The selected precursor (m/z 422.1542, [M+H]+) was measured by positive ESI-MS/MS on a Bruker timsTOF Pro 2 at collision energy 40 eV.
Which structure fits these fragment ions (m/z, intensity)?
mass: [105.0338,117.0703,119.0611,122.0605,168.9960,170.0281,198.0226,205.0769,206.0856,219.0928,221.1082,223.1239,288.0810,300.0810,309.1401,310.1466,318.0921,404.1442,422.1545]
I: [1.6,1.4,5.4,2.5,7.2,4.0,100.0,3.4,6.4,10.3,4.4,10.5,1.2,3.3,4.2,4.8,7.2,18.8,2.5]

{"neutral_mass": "421.1460", "fragments": "404.1442 C23H22N3O2S+, 223.1239 C15H15N2+, 198.0226 C8H8NO3S+", "neutral_losses": "H2O (water) to 404.1442", "formula": "C23H23N3O3S", "smiles": "CNS(=O)(=O)c1cccc(C(=O)Nc2ccccc2N2CCc3ccccc3C2)c1"}
